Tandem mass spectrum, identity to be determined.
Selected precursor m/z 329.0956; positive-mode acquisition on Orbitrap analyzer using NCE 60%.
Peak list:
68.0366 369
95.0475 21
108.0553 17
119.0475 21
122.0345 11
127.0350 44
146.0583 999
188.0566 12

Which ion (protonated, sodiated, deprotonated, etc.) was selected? [M+H]+. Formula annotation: C15H10F2N6O. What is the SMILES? O=c1n(Cc2ccc(F)c(F)c2)nc2c(-n3ccnc3)nccn12.
